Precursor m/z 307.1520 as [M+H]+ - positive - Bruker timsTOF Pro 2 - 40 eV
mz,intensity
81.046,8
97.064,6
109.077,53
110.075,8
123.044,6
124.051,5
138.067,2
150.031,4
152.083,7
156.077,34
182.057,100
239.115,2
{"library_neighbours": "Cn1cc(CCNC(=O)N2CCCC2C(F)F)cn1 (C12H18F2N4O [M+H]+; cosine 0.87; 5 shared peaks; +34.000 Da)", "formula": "C13H18N6O3", "fragments": "182.057 C7H8N3O3+; 156.077 C6H10N3O2+; 109.077 C6H9N2+", "smiles": "COC(=O)c1cc(NC(=O)NCCCn2cccn2)nn1C"}
